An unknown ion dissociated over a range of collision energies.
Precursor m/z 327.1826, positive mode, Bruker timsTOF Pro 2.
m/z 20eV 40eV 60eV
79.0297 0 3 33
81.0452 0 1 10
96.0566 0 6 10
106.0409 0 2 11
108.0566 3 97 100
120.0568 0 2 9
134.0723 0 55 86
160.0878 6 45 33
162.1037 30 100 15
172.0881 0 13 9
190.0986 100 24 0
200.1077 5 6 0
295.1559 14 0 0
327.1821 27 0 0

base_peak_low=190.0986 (C10H12N3O+); base_peak_high=108.0566 (C5H6N3+)
Adduct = [M+H]+
Fragments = 295.1559 C17H19N4O+; 190.0986 C10H12N3O+; 172.0881 C10H10N3+; 162.1037 C9H12N3+; 160.0878 C9H10N3+; 134.0723 C7H8N3+; 108.0566 C5H6N3+; 106.0409 C5H4N3+
Formula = C18H22N4O2
Smiles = COCc1cccc(NC(=O)C2CCN(c3ncccn3)CC2)c1
